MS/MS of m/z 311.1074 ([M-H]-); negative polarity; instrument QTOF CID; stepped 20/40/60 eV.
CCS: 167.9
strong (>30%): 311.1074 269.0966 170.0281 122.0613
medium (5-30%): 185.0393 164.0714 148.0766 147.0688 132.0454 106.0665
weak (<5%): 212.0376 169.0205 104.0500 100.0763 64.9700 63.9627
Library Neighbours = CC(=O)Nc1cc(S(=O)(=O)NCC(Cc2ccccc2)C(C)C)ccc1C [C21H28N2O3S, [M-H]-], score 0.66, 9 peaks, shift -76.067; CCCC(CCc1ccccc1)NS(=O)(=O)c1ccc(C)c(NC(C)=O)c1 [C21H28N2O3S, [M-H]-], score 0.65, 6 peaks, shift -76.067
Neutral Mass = 312.1144
Candidate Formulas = C14H20N2O4S (+1.0 ppm), C15H16N6S (-3.3 ppm), C8H21N6O3PS (+4.3 ppm); 51 CHNOPSFCl formulas within 10 ppm
Formula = C14H20N2O4S
Groups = amide; alcohol; sulfonamide; benzene ring; pyrrolidine
Smiles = CC(=O)Nc1ccc(C)c(S(=O)(=O)N2CCCC2CO)c1
